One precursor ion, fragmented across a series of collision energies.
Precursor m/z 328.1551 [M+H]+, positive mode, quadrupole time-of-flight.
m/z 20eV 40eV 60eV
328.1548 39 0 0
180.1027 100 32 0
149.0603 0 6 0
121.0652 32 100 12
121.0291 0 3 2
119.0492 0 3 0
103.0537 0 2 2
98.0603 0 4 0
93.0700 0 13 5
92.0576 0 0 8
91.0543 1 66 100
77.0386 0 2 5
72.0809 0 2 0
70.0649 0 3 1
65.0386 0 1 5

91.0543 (C7H7+) becomes the base peak at high energy, while 180.1027 (C10H14NO2+) holds that role at low energy.
{"fragments": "180.1027 C10H14NO2+; 121.0652 C8H9O+; 93.0700 C7H9+; 91.0543 C7H7+", "formula": "C19H21NO4", "smiles": "COc1ccccc1CC(=O)N(C)CC1COc2ccccc2O1", "name": "N-[(2,3-dihydro-1,4-benzodioxin-2-yl)methyl]-2-(2-methoxyphenyl)-N-methylacetamide"}
